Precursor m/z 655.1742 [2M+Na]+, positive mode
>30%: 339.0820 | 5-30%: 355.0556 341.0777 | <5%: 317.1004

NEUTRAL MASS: 316.0915
FORMULA: C13H20N2O3S2
PRECURSOR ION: C26H40N4NaO6S4+
INSTRUMENT: Bruker timsTOF Pro 2
COLLISION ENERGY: 20 eV
CCS: 237.4
